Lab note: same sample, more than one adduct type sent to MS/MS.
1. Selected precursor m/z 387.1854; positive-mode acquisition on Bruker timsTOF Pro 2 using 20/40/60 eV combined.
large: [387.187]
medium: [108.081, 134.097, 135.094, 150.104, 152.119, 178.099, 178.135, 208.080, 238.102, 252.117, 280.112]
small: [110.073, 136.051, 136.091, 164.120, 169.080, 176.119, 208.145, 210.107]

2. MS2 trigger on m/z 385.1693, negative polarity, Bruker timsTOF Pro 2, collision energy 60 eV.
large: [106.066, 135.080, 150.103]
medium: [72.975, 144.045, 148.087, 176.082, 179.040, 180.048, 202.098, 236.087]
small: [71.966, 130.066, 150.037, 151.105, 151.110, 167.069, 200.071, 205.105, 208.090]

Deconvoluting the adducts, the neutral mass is 386.1781 from 387.1854 as [M+H]+, 386.1766 from 385.1693 as [M-H]-.
Deduce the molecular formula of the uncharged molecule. C20H26N4O2S
Assign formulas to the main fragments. from the [M+H]+ precursor, 280.112 C13H18N3O2S+, 252.117 C12H18N3OS+, 178.099 C9H12N3O+, 152.119 C8H14N3+, 150.104 C8H12N3+
Write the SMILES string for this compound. c1(C)ccc(NC(=O)CSC(C)C(=O)Nc2c3c(nn2C)CCCC3)cc1
